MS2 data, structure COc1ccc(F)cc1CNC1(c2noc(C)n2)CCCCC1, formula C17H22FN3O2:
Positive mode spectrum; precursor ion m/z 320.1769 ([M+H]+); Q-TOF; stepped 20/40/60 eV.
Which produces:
* 81.0710 -> 2.3 <C6H9+>
* 83.0301 -> 10.1 <C5H4F+>
* 89.0384 -> 2.4 <C7H5+>
* 98.0982 -> 4.4 <C6H12N+>
* 109.0457 -> 93.0 <C7H6F+>
* 111.0612 -> 8.3 <C7H8F+>
* 123.0922 -> 4.9 <C7H11N2+>
* 139.0564 -> 100.0 <C8H8FO+>
* 236.1454 -> 77.3 <C14H19FNO+>
* 320.1775 -> 23.0 <C17H23FN3O2+>
